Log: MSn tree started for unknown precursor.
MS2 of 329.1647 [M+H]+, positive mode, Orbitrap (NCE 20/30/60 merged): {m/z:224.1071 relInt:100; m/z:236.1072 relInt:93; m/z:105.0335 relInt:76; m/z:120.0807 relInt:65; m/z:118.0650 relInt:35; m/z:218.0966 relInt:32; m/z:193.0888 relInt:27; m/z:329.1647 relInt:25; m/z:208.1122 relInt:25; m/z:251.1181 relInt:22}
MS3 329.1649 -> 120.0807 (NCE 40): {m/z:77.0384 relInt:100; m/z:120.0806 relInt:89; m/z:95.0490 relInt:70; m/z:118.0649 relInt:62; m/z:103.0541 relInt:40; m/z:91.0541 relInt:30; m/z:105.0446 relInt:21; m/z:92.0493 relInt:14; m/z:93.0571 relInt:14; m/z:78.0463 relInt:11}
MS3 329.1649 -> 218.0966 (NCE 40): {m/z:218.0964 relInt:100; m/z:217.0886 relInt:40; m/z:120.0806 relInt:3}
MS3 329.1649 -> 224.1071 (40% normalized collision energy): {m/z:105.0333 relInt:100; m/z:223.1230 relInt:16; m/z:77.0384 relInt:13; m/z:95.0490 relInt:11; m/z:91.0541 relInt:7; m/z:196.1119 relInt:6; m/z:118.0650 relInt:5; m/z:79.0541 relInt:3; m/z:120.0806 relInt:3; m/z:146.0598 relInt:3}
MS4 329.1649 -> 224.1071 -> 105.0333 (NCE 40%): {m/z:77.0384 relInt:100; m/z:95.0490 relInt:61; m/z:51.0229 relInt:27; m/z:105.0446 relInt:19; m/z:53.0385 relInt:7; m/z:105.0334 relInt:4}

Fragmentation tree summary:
C22H21N2O+ -(C14H11NO)-> C8H10N+
C22H21N2O+ -(C6H9NO)-> C16H12N+
C22H21N2O+ -(C7H7N)-> C15H14NO+ -(C8H9N)-> C7H5O+
Question: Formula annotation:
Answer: C22H20N2O
Question: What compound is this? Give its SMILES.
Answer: O=C(c1ccccc1)C1N(c2ccccc2)CCN1c1ccccc1
